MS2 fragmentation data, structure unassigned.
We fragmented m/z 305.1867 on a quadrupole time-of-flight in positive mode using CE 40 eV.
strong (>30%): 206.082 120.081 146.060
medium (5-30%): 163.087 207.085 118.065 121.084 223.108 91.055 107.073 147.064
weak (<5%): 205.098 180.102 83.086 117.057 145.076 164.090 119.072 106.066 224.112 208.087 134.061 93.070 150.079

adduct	[M+H]+
formula	C17H24N2O3
smiles	C1CCCC(NC(=O)c2ccc(NCC(=O)OC)c(C)c2)C1
